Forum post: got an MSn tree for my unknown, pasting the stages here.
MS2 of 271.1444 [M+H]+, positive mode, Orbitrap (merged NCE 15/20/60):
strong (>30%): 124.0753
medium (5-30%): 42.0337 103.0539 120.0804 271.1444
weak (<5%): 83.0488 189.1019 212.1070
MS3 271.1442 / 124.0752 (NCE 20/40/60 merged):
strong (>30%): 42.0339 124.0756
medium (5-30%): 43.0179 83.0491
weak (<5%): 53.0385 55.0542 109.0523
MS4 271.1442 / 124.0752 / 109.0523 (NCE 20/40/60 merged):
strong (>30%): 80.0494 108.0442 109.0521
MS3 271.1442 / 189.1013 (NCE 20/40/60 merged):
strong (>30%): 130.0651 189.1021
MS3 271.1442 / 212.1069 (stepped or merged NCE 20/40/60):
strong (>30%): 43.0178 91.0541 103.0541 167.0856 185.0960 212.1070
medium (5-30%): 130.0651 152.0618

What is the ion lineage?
C16H19N2O2+, minus C9H9NO gives C7H10NO+, minus CH3 gives C6H7NO+
C16H19N2O2+, minus C5H6O gives C11H13N2O+
C16H19N2O2+, minus C2H5NO gives C14H14NO+
Molecular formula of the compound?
C16H18N2O2
Structure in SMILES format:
Cc1ccc(C2NC(Cc3ccccc3)C(=O)N2C)o1
